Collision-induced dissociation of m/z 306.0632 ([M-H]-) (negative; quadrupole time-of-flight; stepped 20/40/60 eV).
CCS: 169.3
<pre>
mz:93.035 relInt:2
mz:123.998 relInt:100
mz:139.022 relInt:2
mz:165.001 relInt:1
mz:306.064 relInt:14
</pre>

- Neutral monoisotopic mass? 307.0701
- Formulas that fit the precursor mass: C8H19Cl2N3O5 (+1.0 ppm), C15H17NO2S2 (+1.3 ppm), C12H10FN5O4 (-3.9 ppm), C9H14ClN5O5 (+6.9 ppm); 55 CHNOPSFCl formulas within 10 ppm
- Identify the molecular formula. C15H17NO2S2
- Write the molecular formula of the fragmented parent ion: C15H16NO2S2-
- Which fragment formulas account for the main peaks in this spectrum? 123.998 C6H4OS-
- SMILES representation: CCc1ccc(CNC(=O)CSc2ccc(O)cc2)s1
